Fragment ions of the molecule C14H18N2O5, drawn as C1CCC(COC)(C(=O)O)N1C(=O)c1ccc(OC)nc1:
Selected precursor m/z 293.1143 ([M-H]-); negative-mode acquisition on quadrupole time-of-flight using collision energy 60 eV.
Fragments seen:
(76.0200,736), (80.0495,81), (93.0221,273), (106.0647,114), (106.0719,62), (108.0444,245), (158.0632,82), (159.0560,70), (183.0550,115), (198.0429,455), (199.0505,999), (201.0675,101)
Collision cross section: 167.7
